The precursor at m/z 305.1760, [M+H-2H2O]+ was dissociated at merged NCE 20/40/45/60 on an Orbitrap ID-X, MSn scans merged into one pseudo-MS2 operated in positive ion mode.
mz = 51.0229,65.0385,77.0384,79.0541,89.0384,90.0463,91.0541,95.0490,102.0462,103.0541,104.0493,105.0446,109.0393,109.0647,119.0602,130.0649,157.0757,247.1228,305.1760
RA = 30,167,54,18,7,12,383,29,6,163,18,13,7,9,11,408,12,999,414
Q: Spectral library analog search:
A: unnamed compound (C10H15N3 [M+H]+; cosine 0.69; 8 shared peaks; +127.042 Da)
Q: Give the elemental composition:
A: C19H24N4O2
Q: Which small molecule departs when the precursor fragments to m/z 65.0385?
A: C14H16N4
Q: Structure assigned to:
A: 4-(1,8-naphthyridin-2-yl)-N-[(oxolan-2-yl)methyl]piperidine-1-carboxamide
Q: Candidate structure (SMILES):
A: O=C(NCC1CCCO1)N1CCC(c2ccc3cccnc3n2)CC1
